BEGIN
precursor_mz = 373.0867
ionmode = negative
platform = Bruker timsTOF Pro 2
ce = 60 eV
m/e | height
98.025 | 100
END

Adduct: [M-H]-
Formula: C18H18N2O5S
Rdbe: 11
Smiles: COc1ccc(S(=O)(=O)Nc2ccc(CN3C(=O)CCC3=O)cc2)cc1
